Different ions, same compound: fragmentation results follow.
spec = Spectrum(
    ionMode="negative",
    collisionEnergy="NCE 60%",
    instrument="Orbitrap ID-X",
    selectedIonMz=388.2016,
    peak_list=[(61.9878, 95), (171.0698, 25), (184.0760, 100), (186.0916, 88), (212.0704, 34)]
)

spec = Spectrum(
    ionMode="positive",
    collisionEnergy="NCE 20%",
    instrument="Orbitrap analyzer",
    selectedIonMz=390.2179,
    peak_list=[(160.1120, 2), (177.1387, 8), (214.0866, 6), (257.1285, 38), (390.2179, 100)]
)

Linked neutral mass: 389.2089 from 388.2016 as [M-H]-; 389.2106 from 390.2179 as [M+H]+
Neutral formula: C24H27N3O2. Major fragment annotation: from the [M+H]+ precursor, 257.1285 C15H17N2O2+, 214.0866 C13H12NO2+, 177.1387 C11H17N2+. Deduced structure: Cc1ccc2cc(CCC(=O)NCCN3CCc4ccccc4C3)c(=O)[nH]c2c1. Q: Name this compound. 3-(2-HYDROXY-7-METHYLQUINOLIN-3-YL)-N-[2-(1,2,3,4-TETRAHYDROISOQUINOLIN-2-YL)ETHYL]PROPANAMIDE.
